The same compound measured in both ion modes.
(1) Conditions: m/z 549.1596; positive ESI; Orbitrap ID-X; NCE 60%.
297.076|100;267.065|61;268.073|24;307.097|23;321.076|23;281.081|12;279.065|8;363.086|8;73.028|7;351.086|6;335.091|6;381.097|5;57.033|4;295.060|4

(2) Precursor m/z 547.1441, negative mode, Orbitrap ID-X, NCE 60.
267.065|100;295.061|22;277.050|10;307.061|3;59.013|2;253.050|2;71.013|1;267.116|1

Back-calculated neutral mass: 548.1523 from 549.1596 as [M+H]+; 548.1514 from 547.1441 as [M-H]-.
{"formula": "C26H28O13", "fragments": "from the [M-H]- precursor, 307.061 C18H11O5-; 295.061 C17H11O5-; 277.050 C17H9O4-; 267.065 C16H11O4-", "np_class": "Shikimates and Phenylpropanoids / Isoflavonoids / Isoflavones", "smiles": "O=c1c(-c2ccc(O)cc2)coc2c(C3OC(COC4OCC(O)C(O)C4O)C(O)C(O)C3O)c(O)ccc12", "name": "Puerarin 6''-O-xyloside"}
